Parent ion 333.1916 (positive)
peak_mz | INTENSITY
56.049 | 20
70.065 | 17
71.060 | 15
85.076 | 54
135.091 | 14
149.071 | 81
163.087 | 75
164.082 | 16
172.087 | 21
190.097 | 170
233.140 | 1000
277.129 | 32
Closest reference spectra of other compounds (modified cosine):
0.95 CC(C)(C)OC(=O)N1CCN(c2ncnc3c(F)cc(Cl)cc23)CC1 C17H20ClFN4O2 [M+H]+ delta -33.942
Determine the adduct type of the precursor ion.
[M+H]+
Candidate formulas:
C17H24N4O3 (-1.6 ppm), C10H21FN10O2 (+3.1 ppm), C10H24N10OS (-3.6 ppm); 15 CHNOPSFCl formulas within 5 ppm
Candidate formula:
C17H24N4O3
What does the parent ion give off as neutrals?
C4H8 (butene) to 277.129; C5H8O2 (a Boc group, as isobutene + CO2) to 233.140
Write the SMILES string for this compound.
CC1CC(=O)c2ncnc(N3CCN(C(=O)OC(C)(C)C)CC3)c21
Which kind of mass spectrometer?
Orbitrap ID-X
Collision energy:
NCE 60%
